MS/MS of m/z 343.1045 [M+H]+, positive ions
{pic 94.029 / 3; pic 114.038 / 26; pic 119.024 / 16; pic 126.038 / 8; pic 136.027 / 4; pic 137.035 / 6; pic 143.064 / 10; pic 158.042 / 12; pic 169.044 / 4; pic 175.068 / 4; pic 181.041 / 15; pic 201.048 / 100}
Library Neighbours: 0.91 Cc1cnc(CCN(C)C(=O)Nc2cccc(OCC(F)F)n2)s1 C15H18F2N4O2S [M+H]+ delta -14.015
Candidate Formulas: C14H16F2N4O2S (+3.0 ppm), C11H23ClN4O2S2 (+6.2 ppm), C8H19Cl2F3N6O (+6.6 ppm), C12H24FN2O2PS2 (-8.4 ppm); 87 CHNOPSFCl formulas within 10 ppm
Formula: C14H16F2N4O2S
Smiles: C(C)(CNC(=O)Nc1cccc(OCC(F)F)n1)c1nccs1
Instrument: Bruker timsTOF Pro 2
Collision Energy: 40 eV
Ccs: 170.2
